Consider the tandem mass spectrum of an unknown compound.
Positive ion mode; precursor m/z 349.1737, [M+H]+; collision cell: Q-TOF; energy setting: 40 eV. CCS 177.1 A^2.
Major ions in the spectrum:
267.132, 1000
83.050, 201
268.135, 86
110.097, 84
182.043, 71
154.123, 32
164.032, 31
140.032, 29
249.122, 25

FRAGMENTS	267.132 C11H18F3N2O2+, 182.043 C6H7F3NO2+, 164.032 C6H5F3NO+, 154.123 C9H16NO+, 110.097 C7H12N+, 83.050 C5H7O+
FORMULA	C16H23F3N2O3
NAME	rac-2,2,2-trifluoro-N-[(2R,3S)-2-[1-(2-methylcyclopropanecarbonyl)piperidin-4-yl]oxolan-3-yl]acetamide
SMILES	CC1CC1C(=O)N1CCC(C2OCCC2NC(=O)C(F)(F)F)CC1
